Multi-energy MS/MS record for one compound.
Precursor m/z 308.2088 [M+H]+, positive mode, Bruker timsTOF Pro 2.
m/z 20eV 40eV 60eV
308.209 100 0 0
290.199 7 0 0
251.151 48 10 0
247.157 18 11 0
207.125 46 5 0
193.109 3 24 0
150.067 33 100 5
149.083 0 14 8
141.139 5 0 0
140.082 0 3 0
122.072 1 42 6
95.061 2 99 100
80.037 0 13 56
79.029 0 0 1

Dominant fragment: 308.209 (C15H26N5O2+) at low energy, 95.061 (C5H7N2+) at high energy.
1. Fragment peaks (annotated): 251.151 C12H19N4O2+; 247.157 C13H19N4O+; 207.125 C10H15N4O+; 193.109 C9H13N4O+; 150.067 C7H8N3O+; 149.083 C7H9N4+; 122.072 C6H8N3+; 95.061 C5H7N2+
2. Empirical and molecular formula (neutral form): C15H25N5O2
3. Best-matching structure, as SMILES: CC1CN(C(=O)c2cnc(N(C)C)cn2)CC(C)N1CCO
